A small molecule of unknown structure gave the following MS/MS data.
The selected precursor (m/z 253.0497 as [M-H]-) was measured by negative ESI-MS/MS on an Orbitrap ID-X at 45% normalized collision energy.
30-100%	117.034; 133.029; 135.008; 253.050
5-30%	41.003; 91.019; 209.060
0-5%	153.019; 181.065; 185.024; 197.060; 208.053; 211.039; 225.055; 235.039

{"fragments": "133.029 C8H5O2-; 117.034 C8H5O-; 91.019 C6H3O-", "formula": "C15H10O4", "rdbe": "11", "groups": "phenol; benzene ring", "name": "4',5-Dihydroxyflavone", "smiles": "O=c1cc(-c2ccc(O)cc2)oc2cccc(O)c12"}
